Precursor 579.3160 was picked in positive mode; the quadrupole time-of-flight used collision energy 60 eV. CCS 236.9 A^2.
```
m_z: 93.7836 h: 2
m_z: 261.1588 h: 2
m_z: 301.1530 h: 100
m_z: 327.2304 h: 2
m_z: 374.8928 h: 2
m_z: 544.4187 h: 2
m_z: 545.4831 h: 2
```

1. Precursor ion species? [2M+Na]+
2. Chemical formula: C15H22N2O3
3. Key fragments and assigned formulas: 301.1530 C15H22N2NaO3+
4. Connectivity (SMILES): CC(C)c1occc1C(=O)N1CCC(C(=O)N(C)C)C1
5. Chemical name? N,N-dimethyl-1-[2-(propan-2-yl)furan-3-carbonyl]pyrrolidine-3-carboxamide
